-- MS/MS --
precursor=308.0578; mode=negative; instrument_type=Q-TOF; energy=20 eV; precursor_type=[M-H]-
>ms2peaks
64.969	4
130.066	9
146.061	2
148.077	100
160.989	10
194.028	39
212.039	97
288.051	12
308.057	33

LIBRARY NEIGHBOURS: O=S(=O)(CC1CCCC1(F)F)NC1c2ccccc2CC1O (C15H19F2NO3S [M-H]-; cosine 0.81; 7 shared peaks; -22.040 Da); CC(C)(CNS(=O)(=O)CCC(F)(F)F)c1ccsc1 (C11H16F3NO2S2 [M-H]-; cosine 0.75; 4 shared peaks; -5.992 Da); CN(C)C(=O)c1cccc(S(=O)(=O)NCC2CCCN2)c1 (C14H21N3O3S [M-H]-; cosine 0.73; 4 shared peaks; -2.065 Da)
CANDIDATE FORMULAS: C12H14F3NO3S (+1.4 ppm), C15H16FNOS2 (-2.1 ppm), C8H16N5O4PS (-3.2 ppm), C9H13ClF5N3O (-5.4 ppm), C8H16ClF3N3O2P (+9.7 ppm); 60 CHNOPSFCl formulas within 10 ppm
FORMULA: C12H14F3NO3S
SMILES: O=S(=O)(CCC(F)(F)F)NC1c2ccccc2CC1O
